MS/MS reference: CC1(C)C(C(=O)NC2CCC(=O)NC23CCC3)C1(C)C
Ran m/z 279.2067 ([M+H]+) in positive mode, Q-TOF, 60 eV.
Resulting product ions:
77.040 13
83.050 31
83.087 12
84.081 47
91.054 17
95.049 44
96.080 15
97.102 100
109.065 50
110.074 58
125.098 63
